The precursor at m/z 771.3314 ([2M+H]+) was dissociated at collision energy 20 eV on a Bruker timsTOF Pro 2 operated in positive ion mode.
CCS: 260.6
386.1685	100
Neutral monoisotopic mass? 385.1613
Best-fit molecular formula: C18H22F3N3O3
